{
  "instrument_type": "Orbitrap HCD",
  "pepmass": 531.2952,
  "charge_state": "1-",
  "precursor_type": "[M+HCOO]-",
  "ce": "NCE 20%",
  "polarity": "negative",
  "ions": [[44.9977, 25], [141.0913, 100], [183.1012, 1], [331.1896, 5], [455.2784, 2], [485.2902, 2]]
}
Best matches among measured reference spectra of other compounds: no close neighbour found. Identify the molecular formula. C29H42O6. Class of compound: Lipids and lipid-like molecules > Steroids and steroid derivatives > Pregnane steroids. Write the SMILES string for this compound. CC12CCC(=O)C=C1CCC1C2C(O)CC2(C)C1CCC2(O)C(=O)COC(=O)CCC1CCCC1. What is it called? Hydrocortisone cypionate.
